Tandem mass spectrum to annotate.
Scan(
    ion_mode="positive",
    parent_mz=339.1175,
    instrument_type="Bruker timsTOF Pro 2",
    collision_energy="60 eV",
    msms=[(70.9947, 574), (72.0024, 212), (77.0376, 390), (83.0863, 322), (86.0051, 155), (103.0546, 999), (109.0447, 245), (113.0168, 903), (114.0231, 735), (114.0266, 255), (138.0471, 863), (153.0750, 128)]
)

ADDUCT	[M+H]+
NEUTRAL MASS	338.1100
PRECURSOR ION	C16H20FN2O3S+
FRAGMENTS	138.0471 C8H7FO+; 109.0447 C7H6F+; 103.0546 C8H7+; 86.0051 C3H4NS+; 77.0376 C6H5+
DIAGNOSTIC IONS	109.0447 = fluorobenzyl, 77.0376 = phenyl
FORMULA	C16H19FN2O3S
RDBE	8
GROUPS	amide, methoxy, benzene ring, thiazole, aryl fluoride
SMILES	COc1ccc(F)cc1C(C)NC(=O)CCn1c(C)csc1=O
